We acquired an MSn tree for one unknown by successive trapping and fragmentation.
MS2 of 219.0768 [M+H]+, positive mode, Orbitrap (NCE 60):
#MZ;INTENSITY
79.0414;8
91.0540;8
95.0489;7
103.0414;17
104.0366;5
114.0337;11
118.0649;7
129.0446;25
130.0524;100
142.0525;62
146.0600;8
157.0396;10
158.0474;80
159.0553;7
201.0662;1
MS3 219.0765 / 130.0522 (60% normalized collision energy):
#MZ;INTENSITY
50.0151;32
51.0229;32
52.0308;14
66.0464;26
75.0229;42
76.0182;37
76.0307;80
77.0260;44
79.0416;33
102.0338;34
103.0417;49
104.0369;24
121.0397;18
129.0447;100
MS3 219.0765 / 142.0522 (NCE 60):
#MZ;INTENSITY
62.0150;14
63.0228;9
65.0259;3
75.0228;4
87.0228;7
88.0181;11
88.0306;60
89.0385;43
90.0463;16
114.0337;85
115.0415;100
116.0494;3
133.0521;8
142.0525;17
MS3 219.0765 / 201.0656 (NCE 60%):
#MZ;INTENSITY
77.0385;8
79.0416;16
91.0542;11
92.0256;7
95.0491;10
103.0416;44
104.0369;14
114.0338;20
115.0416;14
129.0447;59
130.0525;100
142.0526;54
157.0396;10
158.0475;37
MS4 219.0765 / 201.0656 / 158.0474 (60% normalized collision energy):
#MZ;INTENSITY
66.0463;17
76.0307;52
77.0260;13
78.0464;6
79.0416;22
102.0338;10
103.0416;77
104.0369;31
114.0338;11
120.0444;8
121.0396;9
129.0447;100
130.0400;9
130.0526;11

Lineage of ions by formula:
C11H11N2O3+, minus C3H5O3 gives C8H6N2+
C11H11N2O3+, minus C2H5O3 gives C9H6N2+
C11H11N2O3+, minus H2O gives C11H9N2O2+, minus C2H3O gives C9H6N2O+
Question: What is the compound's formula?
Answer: C11H10N2O3
Question: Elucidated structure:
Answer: c1cn(-c2ccc(OC)cc2)nc1C(=O)O
